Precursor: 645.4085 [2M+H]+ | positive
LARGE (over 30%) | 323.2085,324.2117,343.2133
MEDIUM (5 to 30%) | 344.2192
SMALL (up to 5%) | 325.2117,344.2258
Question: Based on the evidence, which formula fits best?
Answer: C16H26N4O3
Question: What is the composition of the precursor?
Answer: C32H53N8O6+
Question: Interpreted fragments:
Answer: 323.2085 C16H27N4O3+
Question: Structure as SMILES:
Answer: CNC(=O)CC1(O)CCCN(C(=O)Cc2c(C)nn(C)c2C)C1
Question: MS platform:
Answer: Bruker timsTOF Pro 2
Question: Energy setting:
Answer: 20 eV
Question: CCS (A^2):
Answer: 251.0
